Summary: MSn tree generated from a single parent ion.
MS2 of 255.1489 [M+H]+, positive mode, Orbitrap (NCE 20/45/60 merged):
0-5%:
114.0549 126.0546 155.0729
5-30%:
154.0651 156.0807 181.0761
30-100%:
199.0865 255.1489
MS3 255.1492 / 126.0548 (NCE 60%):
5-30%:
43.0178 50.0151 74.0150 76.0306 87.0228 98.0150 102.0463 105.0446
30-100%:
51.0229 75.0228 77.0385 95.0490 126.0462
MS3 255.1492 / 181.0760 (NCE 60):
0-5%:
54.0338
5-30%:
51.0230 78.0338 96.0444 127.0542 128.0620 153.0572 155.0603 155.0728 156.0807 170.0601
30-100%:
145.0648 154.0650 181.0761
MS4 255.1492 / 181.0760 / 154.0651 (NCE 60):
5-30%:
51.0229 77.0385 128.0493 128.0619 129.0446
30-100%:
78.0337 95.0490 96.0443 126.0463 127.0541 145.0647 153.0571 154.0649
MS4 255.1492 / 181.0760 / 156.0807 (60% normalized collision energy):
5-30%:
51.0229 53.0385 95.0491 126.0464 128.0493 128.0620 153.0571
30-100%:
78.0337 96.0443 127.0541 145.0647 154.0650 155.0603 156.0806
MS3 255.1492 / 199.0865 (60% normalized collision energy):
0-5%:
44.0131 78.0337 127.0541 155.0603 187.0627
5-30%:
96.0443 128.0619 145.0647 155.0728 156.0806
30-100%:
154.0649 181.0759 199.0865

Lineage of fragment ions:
C16H19N2O+, minus C4H10O gives C12H9N2+, minus CHN gives C11H8N+
C16H19N2O+, minus C4H8 gives C12H11N2O+
Deduce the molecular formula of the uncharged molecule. C16H18N2O. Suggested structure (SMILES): CC(C)(C)NC(=O)c1cccc(-c2ccncc2)c1.
